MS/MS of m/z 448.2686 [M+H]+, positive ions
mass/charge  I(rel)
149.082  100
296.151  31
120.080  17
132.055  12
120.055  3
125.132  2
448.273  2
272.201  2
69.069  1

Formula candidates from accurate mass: C19H38N5O5P (+0.6 ppm), C23H39F2NO3S (-1.2 ppm), C15H39Cl2N9O2 (+2.1 ppm), C26H33N5O2 (-4.7 ppm); 38 CHNOPSFCl formulas within 5 ppm
Chemical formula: C26H33N5O2
Are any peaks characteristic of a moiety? 120.080 = phenylalanine immonium
Annotated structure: c1ccn2c(CNC(=O)C(Cc3ccccc3)NC(=O)C3CCC(C(C)C)CC3)nnc2c1
Instrument: Orbitrap ID-X
CE: NCE 30
